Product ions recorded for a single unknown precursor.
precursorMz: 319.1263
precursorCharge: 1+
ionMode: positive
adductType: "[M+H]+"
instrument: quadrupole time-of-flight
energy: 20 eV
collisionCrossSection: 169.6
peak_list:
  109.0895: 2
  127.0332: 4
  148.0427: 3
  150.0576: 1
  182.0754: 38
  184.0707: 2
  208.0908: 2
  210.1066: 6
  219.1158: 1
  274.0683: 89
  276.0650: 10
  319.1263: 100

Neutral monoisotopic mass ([M+H]+): 319.1263 - 1.0073 = 318.1190 Da
Mass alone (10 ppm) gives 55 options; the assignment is C12H22N4O2S2, error +1.9 ppm, RDBE 4.
Reading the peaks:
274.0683 C10H16N3O2S2+, loss of dimethylamine or ethylamine (C2H7N)
210.1066 C10H16N3S+, loss of C2H7NO2S
182.0754 C8H12N3S+, loss of C4H11NO2S
127.0332 C5H7N2S+, loss of C7H16N2O2S
Cleavage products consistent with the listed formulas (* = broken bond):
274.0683 *S(=O)(=O)CCCN1CCN(c2nccs2)CC1
210.1066 *CCCN1CCN(c2nccs2)CC1
182.0754 *CN1CCN(c2nccs2)CC1
Structure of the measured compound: N,N-dimethyl-3-[4-(1,3-thiazol-2-yl)piperazin-1-yl]propane-1-sulfonamide, C12H22N4O2S2, CN(C)S(=O)(=O)CCCN1CCN(c2nccs2)CC1.
